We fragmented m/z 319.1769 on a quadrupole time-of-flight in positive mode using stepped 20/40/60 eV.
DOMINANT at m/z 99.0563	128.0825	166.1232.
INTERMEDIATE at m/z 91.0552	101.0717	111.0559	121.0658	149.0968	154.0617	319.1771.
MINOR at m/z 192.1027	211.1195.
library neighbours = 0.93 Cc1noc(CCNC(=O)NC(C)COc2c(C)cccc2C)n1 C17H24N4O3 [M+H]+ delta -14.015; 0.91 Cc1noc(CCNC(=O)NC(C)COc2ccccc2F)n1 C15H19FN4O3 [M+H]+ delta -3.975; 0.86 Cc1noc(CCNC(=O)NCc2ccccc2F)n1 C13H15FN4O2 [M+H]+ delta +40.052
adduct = [M+H]+
candidate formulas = C16H22N4O3 (+1.4 ppm), C14H27N2O4P (-3.8 ppm), C15H27ClN2O3 (-4.4 ppm), C15H26O7 (+5.6 ppm), C14H21F3N4O (+9.0 ppm); 24 CHNOPSFCl formulas within 10 ppm
formula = C16H22N4O3
fragments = 166.1232 C10H16NO+, 154.0617 C6H8N3O2+, 149.0968 C10H13O+, 128.0825 C5H10N3O+, 121.0658 C8H9O+, 101.0717 C4H9N2O+, 99.0563 C4H7N2O+, 91.0552 C7H7+
smiles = N(CCc1nc(C)no1)C(=O)NC(C)COc1ccc(C)cc1
name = 3-[2-(3-methyl-1,2,4-oxadiazol-5-yl)ethyl]-1-[1-(4-methylphenoxy)propan-2-yl]urea
